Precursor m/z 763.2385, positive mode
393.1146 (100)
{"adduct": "[2M+Na]+", "formula": "C16H17F3N4O3", "instrument": "Bruker timsTOF Pro 2", "collision_energy": "20 eV", "ccs": "242.9"}
